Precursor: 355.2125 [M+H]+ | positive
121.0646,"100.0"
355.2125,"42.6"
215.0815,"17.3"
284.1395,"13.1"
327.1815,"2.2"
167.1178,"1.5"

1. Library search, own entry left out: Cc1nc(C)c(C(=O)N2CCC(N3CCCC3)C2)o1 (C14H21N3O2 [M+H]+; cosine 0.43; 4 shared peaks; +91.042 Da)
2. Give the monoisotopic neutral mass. 354.2056
3. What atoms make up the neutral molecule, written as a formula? C20H26N4O2
4. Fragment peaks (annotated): 284.1395 C16H18N3O2+; 215.0815 C12H11N2O2+; 121.0646 C8H9O+
5. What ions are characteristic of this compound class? 121.0646 = methoxybenzyl
6. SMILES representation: COc1ccc(Cn2cc(C(=O)N3CCC(N4CCCC4)C3)cn2)cc1
7. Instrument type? Orbitrap ID-X
8. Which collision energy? merged NCE 20/30/60
